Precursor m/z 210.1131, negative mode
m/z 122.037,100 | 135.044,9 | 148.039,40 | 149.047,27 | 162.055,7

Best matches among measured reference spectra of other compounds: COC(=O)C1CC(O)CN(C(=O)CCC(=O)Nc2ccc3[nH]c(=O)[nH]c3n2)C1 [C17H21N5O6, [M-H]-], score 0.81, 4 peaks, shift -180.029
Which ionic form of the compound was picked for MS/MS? [M-H]-
Q: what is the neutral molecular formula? C11H17NO3
Q: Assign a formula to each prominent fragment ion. 149.047 C8H7NO2-; 148.039 C8H6NO2-; 122.037 C7H6O2-
Detected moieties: phenol; alcohol; secondary amine; benzene ring
Exam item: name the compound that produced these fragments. Isoproterenol
Canonical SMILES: CC(C)NCC(O)c1ccc(O)c(O)c1
Instrument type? Orbitrap ID-X
Energy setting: NCE 60
